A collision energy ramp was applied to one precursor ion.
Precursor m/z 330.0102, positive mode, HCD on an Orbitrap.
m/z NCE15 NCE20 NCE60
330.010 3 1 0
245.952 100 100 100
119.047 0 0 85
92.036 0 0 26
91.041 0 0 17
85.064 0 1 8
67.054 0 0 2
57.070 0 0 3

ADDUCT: [M+H]+
FRAGMENTS: 245.952 C6H5IN3+, 119.047 C6H5N3+
FORMULA: C11H12IN3O
SMILES: Ic1nn(C2CCCCO2)c2cccnc12
